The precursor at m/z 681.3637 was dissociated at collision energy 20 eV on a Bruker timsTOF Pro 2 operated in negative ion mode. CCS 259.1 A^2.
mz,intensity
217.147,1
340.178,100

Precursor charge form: [2M-H]-
Based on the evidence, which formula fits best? C18H23N5O2
Label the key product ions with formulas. 340.178 C18H22N5O2-
Deduced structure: Cc1cc(CC(=O)N2CC(c3nc(C4CC4)n[nH]3)C(C3CC3)C2)no1
